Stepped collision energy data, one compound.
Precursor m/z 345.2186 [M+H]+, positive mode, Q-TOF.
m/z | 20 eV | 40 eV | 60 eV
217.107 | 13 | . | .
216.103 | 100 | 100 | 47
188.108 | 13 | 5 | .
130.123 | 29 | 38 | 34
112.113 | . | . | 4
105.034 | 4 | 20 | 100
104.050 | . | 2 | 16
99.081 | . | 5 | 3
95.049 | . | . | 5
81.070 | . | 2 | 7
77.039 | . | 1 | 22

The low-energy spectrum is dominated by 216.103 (C13H14NO2+), the high-energy spectrum by 105.034 (C7H5O+).
{"formula": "C20H28N2O3", "smiles": "CN(CC1CCCCO1)C(=O)C1CCCCN1C(=O)c1ccccc1"}
